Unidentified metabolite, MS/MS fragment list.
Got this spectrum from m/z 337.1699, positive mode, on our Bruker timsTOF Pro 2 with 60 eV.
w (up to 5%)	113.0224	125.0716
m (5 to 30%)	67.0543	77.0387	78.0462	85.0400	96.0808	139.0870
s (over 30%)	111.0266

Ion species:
[M+H]+
Chemical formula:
C16H24N4O2S
In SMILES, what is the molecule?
Cc1ccc(CNC(=O)CN2CCC(N3CCNC3=O)CC2)s1
